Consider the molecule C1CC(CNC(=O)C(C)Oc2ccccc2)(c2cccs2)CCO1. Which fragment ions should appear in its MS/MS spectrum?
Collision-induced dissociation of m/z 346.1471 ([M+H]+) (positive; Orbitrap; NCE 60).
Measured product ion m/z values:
over 30%	121.0644
5 to 30%	56.0492, 83.0487, 91.0538, 93.0695, 95.0487, 97.0102, 97.0644, 103.0538, 135.0259, 137.0416
